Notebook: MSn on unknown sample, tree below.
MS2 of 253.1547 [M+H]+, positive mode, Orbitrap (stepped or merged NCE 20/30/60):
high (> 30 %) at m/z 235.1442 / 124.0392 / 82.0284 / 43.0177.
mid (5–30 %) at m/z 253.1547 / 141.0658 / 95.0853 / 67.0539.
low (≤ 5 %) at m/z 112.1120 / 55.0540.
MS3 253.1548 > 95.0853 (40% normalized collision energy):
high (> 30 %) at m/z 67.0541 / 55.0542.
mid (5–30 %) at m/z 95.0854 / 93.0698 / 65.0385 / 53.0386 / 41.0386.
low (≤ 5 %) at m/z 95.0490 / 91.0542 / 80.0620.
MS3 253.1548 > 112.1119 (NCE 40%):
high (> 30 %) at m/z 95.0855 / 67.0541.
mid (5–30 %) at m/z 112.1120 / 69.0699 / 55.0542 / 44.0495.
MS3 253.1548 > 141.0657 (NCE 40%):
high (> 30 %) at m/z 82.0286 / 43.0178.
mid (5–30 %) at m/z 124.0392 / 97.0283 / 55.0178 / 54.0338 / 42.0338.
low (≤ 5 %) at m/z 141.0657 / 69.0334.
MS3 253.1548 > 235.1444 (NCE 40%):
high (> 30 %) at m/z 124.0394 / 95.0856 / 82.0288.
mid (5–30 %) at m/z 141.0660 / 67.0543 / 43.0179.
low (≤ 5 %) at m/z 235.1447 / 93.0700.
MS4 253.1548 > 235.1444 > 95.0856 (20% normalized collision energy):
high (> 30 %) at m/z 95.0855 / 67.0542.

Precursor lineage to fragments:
C13H21N2O3+ -(C6H10N2O3)-> C7H11+
C13H21N2O3+ -(C6H7NO3)-> C7H14N+
C13H21N2O3+ -(C7H12O)-> C6H9N2O2+
C13H21N2O3+ -(H2O)-> C13H19N2O2+ -(C6H8N2O2)-> C7H11+
1. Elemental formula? C13H20N2O3
2. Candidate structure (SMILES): Cc1noc(C)c1C(=O)NCC1(CO)CCCC1
